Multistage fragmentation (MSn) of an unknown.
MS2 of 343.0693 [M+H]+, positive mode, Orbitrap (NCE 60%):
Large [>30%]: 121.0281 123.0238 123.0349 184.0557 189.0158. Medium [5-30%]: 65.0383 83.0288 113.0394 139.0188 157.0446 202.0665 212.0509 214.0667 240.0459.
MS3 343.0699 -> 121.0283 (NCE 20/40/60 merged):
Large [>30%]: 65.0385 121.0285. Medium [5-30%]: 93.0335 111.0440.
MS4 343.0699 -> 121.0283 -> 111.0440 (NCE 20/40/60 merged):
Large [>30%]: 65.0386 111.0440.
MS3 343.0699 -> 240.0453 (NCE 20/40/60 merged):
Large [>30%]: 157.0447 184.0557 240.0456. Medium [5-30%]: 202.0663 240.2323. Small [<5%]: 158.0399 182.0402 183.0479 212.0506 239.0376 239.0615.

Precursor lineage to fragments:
C15H11F4N2O3+ -(C8H6F4N2O)-> C7H5O2+
C15H11F4N2O3+ -(CH4F3NO)-> C14H7FNO2+
{"formula": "C15H10F4N2O3", "smiles": "c1ccc(OC(F)(F)F)c(C(=O)Nc2ccc(F)c(C(N)=O)c2)c1"}
